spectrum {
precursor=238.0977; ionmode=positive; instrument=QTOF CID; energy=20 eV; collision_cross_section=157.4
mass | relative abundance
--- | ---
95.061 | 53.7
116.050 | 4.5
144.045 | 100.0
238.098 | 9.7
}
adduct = [M+H]+
neutral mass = 237.0902
precursor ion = C14H12N3O+
fragments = 144.045 C9H6NO+; 116.050 C8H6N+; 95.061 C5H7N2+
formula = C14H11N3O
rdbe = 11
groups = amide, benzene ring, pyridine, indole
smiles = O=C(Nc1ccncc1)c1cccc2cc[nH]c12
name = N-(pyridin-4-yl)-1H-indole-7-carboxamide
